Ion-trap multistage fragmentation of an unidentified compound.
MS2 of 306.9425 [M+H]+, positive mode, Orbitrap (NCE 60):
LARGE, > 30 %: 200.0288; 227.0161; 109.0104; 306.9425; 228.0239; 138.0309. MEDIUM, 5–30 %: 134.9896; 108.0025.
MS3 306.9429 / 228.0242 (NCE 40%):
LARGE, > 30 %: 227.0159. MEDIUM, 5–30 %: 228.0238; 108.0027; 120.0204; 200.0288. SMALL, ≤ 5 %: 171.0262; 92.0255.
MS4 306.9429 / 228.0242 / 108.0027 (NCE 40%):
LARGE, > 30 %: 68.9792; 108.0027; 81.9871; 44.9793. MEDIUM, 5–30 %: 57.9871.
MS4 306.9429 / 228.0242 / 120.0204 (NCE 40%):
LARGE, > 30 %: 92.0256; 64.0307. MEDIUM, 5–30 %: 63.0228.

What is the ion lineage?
C13H8BrO2S+, minus Br gives C13H8O2S+
Neutral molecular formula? C13H7BrO2S. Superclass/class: Benzopyrans / 1-benzopyrans. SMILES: O=c1cc(-c2cccs2)oc2ccc(Br)cc12.
